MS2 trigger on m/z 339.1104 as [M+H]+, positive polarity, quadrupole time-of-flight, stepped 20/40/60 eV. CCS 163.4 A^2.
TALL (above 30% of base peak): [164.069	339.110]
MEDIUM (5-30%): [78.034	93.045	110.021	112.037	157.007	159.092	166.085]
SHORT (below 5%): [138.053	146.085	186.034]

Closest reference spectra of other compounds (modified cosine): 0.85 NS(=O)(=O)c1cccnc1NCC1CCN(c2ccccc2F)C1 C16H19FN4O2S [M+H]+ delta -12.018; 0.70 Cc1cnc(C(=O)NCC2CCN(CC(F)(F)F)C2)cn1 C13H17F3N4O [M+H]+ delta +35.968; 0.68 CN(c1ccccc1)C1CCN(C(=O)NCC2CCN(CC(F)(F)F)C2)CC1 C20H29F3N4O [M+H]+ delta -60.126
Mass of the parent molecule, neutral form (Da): 338.1024
Give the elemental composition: C12H17F3N4O2S
Major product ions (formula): 166.085 C7H11F3N+, 164.069 C7H9F3N+, 93.045 C5H5N2+
Notes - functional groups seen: tertiary amine; sulfonamide; pyridine; pyrrolidine; trifluoromethyl
Proposed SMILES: NS(=O)(=O)c1cccnc1NCC1CCN(CC(F)(F)F)C1
